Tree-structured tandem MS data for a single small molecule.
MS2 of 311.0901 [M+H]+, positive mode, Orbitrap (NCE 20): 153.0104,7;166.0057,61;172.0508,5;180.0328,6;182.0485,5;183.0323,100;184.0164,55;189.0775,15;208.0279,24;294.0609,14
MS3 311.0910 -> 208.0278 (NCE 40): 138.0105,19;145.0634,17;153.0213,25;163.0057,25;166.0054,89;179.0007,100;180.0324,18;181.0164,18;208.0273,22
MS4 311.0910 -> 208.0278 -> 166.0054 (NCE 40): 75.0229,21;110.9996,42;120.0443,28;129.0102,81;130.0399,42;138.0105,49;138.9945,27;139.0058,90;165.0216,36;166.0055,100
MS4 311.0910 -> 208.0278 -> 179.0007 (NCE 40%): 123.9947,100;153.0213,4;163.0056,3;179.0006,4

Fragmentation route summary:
C13H16ClN4O3+ -(C4H9NO2)-> C9H7ClN3O+ -(CH2N2)-> C8H5ClNO+
C13H16ClN4O3+ -(C4H9NO2)-> C9H7ClN3O+ -(CH3N)-> C8H4ClN2O+
Q: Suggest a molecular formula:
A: C13H15ClN4O3
Q: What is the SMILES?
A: COCCc1nc(CNc2ccc(Cl)cc2C(N)=O)no1
